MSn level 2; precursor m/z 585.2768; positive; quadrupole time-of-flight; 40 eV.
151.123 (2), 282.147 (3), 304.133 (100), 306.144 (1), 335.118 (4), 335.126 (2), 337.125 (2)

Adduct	[2M+Na]+
Formula	C15H20FNO3
